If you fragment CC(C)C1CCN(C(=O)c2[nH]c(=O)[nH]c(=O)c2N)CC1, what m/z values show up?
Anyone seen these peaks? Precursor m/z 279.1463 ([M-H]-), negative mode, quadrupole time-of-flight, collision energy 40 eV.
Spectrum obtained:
81.9934;87 / 83.0251;12 / 108.0200;17 / 109.0041;100 / 112.0286;3 / 123.0196;4 / 124.0270;4 / 152.0109;31 / 209.1310;5 / 236.1408;67 / 279.1438;30
Collision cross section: 244.2
